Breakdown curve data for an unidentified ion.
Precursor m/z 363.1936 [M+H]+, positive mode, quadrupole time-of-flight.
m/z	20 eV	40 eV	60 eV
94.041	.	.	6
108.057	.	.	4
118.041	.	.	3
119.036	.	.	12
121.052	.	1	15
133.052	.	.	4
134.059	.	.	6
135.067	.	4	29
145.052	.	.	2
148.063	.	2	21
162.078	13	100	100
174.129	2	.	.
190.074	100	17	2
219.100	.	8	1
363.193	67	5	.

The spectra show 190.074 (C8H8N5O+) as the strongest signal at low energy, with 162.078 (C7H8N5+) taking its place at high energy.
Fragments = 190.074 C8H8N5O+; 162.078 C7H8N5+; 148.063 C6H6N5+; 121.052 C5H5N4+; 119.036 C5H3N4+
Formula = C20H22N6O
Smiles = Cc1ccccc1C1=CCN(C(=O)CN(C)c2ncnc3nc[nH]c23)CC1
Name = 2-[methyl(7H-purin-6-yl)amino]-1-[4-(2-methylphenyl)-1,2,3,6-tetrahydropyridin-1-yl]ethan-1-one
